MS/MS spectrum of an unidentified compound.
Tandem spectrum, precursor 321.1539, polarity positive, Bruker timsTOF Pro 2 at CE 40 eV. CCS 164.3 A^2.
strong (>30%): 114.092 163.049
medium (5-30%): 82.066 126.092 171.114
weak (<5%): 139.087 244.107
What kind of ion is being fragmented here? [M+H]+
Exact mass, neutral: 320.1460
Formula, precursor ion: C13H20F3N4O2+
Write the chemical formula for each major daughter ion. 171.114 C8H15N2O2+, 163.049 C6H6F3N2+, 126.092 C7H12NO+, 114.092 C6H12NO+, 82.066 C5H8N+
m/z 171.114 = C8H15N2O2+
Neutral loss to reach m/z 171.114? C5H5F3N2
Give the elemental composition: C13H19F3N4O2
In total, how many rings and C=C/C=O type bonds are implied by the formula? 5
Groups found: amide; methoxy; tertiary amine; pyrrolidine; imidazole; trifluoromethyl
Give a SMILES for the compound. COCC1(C(N)=O)CCCN1Cc1nccn1CC(F)(F)F
